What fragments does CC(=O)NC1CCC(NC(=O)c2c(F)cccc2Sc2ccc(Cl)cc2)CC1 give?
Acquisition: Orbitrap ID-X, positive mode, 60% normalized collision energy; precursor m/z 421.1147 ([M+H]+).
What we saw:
43.018	7
56.049	8
60.044	76
79.054	12
81.069	76
98.096	24
140.107	9
173.015	24
182.018	22
201.016	2
202.024	12
216.987	68
230.019	36
234.998	24
244.983	82
264.988	100
